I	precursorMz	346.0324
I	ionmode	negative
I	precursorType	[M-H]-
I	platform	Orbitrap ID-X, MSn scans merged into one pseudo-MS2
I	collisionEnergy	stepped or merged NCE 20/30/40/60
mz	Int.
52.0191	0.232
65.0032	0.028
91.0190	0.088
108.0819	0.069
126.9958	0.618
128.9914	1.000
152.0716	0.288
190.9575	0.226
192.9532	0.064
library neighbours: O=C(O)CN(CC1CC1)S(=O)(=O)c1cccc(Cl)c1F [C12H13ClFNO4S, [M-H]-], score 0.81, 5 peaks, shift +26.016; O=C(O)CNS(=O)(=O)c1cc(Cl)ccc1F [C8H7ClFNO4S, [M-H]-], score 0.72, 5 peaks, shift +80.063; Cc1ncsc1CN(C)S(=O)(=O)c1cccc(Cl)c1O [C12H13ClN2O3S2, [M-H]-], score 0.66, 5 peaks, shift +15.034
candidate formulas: C14H15ClFNO4S (+0.7 ppm), C10H20Cl2N3O2PS (+1.7 ppm), C10H5F4N7O3 (+1.9 ppm); 58 CHNOPSFCl formulas within 5 ppm
formula: C14H15ClFNO4S
fragments: 152.0716 C8H10NO2-, 128.9914 C6H3ClF-, 91.0190 C6H3O-
groups: carboxylic acid; sulfonamide; benzene ring; pyrrolidine; aryl fluoride; aryl chloride
smiles: O=C(O)C1C2CCCC2CN1S(=O)(=O)c1cccc(Cl)c1F
